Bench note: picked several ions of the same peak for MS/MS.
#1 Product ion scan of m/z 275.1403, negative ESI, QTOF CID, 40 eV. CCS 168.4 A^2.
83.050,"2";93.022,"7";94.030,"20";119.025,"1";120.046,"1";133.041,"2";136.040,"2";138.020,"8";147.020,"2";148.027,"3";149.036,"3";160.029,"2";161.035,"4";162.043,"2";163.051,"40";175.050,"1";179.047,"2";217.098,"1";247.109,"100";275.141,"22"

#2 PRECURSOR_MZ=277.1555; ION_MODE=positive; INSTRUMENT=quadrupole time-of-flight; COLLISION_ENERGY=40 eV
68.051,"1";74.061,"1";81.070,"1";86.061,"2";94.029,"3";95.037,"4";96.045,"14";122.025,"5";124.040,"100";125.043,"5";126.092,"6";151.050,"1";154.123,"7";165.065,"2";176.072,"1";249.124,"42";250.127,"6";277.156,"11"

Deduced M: 276.1476 from 275.1403 as [M-H]-, 276.1482 from 277.1555 as [M+H]+.
1. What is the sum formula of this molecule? C15H20N2O3
2. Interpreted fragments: from the [M-H]- precursor, 247.109 C13H15N2O3-, 163.051 C8H7N2O2-, 161.035 C8H5N2O2-, 94.030 C5H4NO-, 93.022 C5H3NO-
3. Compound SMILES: O=C(c1cncc(O)c1)N1CCOCC(C2CCC2)C1
